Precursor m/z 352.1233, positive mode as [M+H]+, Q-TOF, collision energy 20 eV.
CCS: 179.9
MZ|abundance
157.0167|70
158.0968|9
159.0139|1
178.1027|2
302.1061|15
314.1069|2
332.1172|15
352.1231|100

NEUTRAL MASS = 351.1150
FORMULA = C17H19ClFN3O2
SMILES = Cc1c(Cl)c(C(=O)N2CC(c3ccccc3)C(F)(CO)C2)nn1C
